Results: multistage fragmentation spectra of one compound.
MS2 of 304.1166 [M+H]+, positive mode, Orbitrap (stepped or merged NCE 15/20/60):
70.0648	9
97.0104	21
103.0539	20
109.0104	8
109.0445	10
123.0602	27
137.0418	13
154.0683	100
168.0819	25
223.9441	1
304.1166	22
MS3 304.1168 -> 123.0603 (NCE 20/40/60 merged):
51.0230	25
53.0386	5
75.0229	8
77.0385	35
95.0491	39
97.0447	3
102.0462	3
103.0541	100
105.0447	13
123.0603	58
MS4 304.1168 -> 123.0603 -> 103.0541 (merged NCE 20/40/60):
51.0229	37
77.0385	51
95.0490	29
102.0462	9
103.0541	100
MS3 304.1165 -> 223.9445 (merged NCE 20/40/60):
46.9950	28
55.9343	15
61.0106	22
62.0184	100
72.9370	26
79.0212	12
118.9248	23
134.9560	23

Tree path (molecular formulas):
C17H19FNOS+ -(C9H11NOS)-> C8H8F+ -(FH)-> C8H7+
Q: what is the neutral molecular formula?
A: C17H18FNOS
Q: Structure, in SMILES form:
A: O=C(CCc1ccccc1F)NCC1(c2ccsc2)CC1
